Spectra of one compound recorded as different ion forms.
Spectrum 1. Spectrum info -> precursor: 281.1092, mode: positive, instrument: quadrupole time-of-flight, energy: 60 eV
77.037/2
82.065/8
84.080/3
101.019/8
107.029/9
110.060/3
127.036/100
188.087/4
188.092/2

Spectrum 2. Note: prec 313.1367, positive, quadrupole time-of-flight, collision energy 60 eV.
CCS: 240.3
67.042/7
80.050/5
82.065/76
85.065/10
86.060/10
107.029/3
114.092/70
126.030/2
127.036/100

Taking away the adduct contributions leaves 312.1281 from 281.1092 as [M+H-CH3OH]+; 312.1294 from 313.1367 as [M+H]+.
What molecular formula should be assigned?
C15H18F2N2O3
Label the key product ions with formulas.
from the [M+H-CH3OH]+ precursor, 127.036 C7H5F2+, 110.060 C6H8NO+, 107.029 C7H4F+, 82.065 C5H8N+
Structure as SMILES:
COCC1(C(N)=O)CCCN1C(=O)Cc1ccc(F)cc1F
